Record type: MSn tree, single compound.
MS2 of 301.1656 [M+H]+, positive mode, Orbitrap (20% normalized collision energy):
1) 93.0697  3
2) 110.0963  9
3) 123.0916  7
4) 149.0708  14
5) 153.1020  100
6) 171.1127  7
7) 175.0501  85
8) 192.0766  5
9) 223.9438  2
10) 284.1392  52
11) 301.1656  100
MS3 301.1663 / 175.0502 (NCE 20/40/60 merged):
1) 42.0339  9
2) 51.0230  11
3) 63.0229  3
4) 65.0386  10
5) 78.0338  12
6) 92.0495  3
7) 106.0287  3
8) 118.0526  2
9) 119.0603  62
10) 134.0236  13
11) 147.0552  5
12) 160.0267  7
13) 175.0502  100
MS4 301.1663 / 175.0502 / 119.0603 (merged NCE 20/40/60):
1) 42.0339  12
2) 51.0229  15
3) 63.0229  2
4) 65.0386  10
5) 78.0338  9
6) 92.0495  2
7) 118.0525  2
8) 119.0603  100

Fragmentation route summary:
C16H21N4O2+, minus C7H14N2 gives C9H7N2O2+, minus C2O2 gives C7H7N2+
- Neutral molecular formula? C16H20N4O2
- Proposed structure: Cn1cc(-c2ccoc2C(=O)N2CC3CCCC3(N)C2)cn1
